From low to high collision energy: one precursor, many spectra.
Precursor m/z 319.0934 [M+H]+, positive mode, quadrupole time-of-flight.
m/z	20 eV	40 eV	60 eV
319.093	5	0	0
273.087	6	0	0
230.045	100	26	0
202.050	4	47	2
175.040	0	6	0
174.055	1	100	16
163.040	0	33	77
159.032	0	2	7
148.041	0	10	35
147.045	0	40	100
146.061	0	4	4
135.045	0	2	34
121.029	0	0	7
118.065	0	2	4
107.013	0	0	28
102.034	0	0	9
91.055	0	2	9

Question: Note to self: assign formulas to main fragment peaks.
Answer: 230.045 C12H8NO4+; 202.050 C11H8NO3+; 174.055 C10H8NO2+; 148.041 C8H6NO2+; 135.045 C8H7O2+; 107.013 C6H3O2+
Question: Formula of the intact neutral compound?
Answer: C15H14N2O6
Question: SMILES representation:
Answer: n1coc(-c2ccc3c(c2)OCCO3)c1C(=O)NC(C)C(=O)O
